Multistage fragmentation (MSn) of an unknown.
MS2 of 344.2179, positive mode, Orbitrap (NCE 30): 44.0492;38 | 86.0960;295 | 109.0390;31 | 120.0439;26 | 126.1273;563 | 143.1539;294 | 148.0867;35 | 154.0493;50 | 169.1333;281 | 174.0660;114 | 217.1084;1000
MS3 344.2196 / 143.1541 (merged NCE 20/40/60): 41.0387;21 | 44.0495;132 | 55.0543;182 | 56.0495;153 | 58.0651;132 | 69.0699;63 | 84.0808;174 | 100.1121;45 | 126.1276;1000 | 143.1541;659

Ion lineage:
C17H26N7O+, minus C9H7N5O gives C8H19N2+
1. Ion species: [M+H]+
2. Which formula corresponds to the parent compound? C17H25N7O
3. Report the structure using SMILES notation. Cc1nnnn1-c1cccc(NC(=O)NCCN2CCC(C)CC2)c1
